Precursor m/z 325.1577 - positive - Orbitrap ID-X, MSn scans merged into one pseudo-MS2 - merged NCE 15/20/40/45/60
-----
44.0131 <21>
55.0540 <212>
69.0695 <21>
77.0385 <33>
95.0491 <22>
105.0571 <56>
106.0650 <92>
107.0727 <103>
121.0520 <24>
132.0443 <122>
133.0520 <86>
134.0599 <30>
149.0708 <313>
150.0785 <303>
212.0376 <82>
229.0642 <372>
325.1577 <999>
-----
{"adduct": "[M+H]+", "formula": "C16H24N2O3S", "fragments": "229.0642 C9H13N2O3S+, 150.0785 C8H10N2O+, 149.0708 C8H9N2O+, 132.0443 C8H6NO+, 55.0540 C4H7+", "diagnostic_ions": "77.0385 = phenyl", "groups": "amide; aniline nitrogen; sulfonamide; benzene ring", "smiles": "S(C)(=O)(=O)N(C)c1ccc(C(=O)NC2CCCCCC2)cc1"}
